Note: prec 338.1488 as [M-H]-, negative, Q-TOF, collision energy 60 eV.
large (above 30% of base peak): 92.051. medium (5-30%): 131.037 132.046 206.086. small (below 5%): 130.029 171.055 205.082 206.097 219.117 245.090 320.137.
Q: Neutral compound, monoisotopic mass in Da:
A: 339.1583
Q: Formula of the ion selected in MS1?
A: C19H20N3O3-
Q: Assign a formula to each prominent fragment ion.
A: 245.090 C13H13N2O3-, 206.086 C14H10N2-, 132.046 C8H6NO-, 131.037 C8H5NO-, 92.051 C6H6N-
Q: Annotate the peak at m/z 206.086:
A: C14H10N2-
Q: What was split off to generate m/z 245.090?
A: C6H7N
Q: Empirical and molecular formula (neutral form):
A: C19H21N3O3
Q: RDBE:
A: 11
Q: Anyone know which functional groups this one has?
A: amide; benzene ring; pyridine; morpholine
Q: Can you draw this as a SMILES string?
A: Cc1ccc(C(=O)N2CCOCC2)cc1NC(=O)c1cnccc1C
